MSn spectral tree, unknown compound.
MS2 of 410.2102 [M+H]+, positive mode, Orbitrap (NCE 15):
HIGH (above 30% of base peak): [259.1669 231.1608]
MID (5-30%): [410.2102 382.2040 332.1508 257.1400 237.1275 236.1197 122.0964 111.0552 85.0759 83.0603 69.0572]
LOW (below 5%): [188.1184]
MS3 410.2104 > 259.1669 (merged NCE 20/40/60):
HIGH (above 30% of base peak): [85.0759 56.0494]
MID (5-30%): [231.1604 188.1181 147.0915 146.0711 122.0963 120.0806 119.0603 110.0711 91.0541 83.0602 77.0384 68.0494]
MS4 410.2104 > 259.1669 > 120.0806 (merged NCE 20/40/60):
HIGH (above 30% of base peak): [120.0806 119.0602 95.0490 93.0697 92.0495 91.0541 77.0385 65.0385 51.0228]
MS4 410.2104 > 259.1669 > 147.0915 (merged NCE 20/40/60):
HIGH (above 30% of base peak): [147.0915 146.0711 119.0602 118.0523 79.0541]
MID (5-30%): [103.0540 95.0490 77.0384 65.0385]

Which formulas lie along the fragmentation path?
C21H25FN7O+ -(C8H6FNO)-> C13H19N6+ -(C4H8N4)-> C9H11N2+
MolecularFormula:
C21H24FN7O
Which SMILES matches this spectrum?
CCc1cccc(-n2nnnc2N2CCN(C(=O)Nc3ccc(C)c(F)c3)CC2)c1
Which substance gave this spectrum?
4-[1-(3-ETHYLPHENYL)-1H-1,2,3,4-TETRAZOL-5-YL]-N-(3-FLUORO-4-METHYLPHENYL)PIPERAZINE-1-CARBOXAMIDE
